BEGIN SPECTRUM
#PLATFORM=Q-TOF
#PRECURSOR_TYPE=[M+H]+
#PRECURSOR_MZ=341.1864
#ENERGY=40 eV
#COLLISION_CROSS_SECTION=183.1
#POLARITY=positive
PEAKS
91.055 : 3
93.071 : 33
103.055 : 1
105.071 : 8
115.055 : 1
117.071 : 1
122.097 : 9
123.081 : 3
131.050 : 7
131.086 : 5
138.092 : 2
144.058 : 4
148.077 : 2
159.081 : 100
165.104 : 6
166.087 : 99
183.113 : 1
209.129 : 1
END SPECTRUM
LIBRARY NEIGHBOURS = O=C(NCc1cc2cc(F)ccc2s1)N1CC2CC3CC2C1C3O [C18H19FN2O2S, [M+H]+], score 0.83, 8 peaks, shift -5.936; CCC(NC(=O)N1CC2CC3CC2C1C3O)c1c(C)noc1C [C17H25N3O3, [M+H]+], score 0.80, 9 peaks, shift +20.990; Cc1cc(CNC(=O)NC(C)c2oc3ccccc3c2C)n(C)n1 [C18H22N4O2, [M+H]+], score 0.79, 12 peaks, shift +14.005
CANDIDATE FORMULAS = C13H24N8OS (-0.7 ppm), C20H24N2O3 (+1.3 ppm), C17H25FN2O4 (-2.1 ppm), C18H29O4P (-3.6 ppm), C13H29FN4OS2 (+7.2 ppm); 42 CHNOPSFCl formulas within 10 ppm
FORMULA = C20H24N2O3
GROUPS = alcohol; urea; benzene ring; pyrrolidine; furan
SMILES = c12ccccc1oc(C(C)NC(=O)N1CC3CC4CC3C1C4O)c2C
